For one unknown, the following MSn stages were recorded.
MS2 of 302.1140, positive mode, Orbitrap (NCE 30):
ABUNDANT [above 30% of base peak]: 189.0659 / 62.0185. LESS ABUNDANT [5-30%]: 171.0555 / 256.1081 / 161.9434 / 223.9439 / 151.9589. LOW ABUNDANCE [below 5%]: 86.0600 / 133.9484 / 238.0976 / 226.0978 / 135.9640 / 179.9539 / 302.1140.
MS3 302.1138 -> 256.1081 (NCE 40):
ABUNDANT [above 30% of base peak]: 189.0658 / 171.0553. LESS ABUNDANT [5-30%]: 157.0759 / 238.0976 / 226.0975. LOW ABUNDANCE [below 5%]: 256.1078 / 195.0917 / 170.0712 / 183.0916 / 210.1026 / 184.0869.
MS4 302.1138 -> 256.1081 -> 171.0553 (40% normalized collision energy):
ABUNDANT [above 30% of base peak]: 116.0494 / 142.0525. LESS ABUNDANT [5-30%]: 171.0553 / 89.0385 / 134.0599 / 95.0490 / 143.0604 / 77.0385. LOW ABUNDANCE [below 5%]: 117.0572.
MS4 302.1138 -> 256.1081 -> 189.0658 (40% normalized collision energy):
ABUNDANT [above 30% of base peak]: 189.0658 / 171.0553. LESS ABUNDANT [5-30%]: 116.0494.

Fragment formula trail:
C15H16N3O4+ -(CH2O2)-> C14H14N3O2+ -(C4H7NO)-> C10H7N2O+
Q: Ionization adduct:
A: [M+H]+
Q: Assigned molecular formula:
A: C15H15N3O4
Q: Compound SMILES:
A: C1(NC(=O)c2ccn(-c3ccccc3)n2)(C(=O)O)CCOC1
